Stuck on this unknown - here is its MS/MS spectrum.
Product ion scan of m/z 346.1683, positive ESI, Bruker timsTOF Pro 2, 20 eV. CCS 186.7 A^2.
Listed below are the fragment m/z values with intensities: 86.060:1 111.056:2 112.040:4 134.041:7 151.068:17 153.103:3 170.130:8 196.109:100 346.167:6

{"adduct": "[M+H]+", "formula": "C17H20FN5O2", "name": "1-[(4-cyano-2-fluorophenyl)methyl]-3-{3-[3-(propan-2-yl)-1,2,4-oxadiazol-5-yl]propyl}urea", "smiles": "CC(C)c1noc(CCCNC(=O)NCc2ccc(C#N)cc2F)n1"}
